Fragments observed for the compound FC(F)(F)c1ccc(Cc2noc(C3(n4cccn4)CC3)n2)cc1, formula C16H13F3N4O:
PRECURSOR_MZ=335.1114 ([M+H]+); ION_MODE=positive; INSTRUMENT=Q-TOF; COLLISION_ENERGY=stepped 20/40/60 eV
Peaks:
67.0428	3
80.0504	31
81.0463	15
107.0610	100
109.0454	32
119.0299	4
135.0559	3
139.0356	3	C8H5F2+
159.0423	79	C8H6F3+
315.1060	16	C16H13F2N4O+
335.1121	76	C16H14F3N4O+
